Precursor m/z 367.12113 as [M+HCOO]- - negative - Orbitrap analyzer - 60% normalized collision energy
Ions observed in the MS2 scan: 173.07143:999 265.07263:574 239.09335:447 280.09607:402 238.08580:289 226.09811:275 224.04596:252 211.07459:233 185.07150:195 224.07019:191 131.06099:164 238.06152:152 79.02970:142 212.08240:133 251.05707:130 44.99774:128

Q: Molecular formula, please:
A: C15H16F2N4O2
Q: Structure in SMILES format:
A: CC(=O)Nc1cc(C(=O)Nc2cnn(C)c2C(F)F)ccc1C
